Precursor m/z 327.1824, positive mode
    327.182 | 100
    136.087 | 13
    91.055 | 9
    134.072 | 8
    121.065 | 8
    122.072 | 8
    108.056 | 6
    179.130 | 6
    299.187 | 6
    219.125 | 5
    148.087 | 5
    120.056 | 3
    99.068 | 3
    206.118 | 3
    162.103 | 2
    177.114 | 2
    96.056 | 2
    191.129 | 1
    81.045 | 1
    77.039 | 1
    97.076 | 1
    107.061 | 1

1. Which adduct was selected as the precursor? [M+H]+
2. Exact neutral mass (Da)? 326.1743
3. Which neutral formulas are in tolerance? C15H31FO2S2 (+0.5 ppm), C16H27N2O3P (-2.5 ppm), C18H22N4O2 (+2.6 ppm); 33 CHNOPSFCl formulas within 10 ppm
4. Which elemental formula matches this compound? C18H22N4O2
5. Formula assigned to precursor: C18H23N4O2+
6. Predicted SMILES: Cc1cccc(OCC(=O)N2CCCN(c3cccnn3)CC2)c1
7. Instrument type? Bruker timsTOF Pro 2
8. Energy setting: stepped 20/40/60 eV
9. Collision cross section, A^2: 168.0
